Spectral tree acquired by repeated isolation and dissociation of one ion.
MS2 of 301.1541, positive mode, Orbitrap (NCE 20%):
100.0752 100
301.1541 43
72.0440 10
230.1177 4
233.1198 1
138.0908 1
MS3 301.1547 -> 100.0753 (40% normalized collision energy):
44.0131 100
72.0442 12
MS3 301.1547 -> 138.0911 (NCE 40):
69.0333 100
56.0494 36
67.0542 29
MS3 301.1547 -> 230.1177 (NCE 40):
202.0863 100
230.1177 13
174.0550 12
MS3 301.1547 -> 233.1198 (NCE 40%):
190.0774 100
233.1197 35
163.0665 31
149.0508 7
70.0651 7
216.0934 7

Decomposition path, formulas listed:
C17H21N2O3+ -(C12H11NO2)-> C5H10NO+
{"adduct": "[M+H]+", "formula": "C17H20N2O3", "smiles": "CCN(CC)C(=O)Oc1cc(=O)n2c3c(cccc13)CCC2"}
